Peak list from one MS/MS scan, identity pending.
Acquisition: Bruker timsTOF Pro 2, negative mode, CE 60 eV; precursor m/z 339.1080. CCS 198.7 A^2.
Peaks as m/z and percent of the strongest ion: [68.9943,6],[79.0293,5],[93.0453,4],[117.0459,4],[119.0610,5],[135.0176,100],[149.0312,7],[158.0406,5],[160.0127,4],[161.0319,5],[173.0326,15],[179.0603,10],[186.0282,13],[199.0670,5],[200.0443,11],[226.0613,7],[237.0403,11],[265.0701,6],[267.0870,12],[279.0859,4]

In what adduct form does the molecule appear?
[M-H]-
Best-fit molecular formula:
C15H15F3N4O2
Q: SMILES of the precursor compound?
CC(C)c1nc(C=Cc2cc(C(F)(F)F)nn2C)ncc1C(=O)O
